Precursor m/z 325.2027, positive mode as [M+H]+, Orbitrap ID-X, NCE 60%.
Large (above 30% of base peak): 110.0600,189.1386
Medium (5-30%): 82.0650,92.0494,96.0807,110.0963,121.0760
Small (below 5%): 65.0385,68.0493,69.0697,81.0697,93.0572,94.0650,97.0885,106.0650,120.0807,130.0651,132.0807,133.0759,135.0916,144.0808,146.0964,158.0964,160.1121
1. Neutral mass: 324.1950
2. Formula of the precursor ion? C19H25N4O+
3. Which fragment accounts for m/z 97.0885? C6H11N+
4. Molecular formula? C19H24N4O
5. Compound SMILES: c1ccc(CN2CCC(COc3ccc(C4CC4)nn3)CC2)nc1
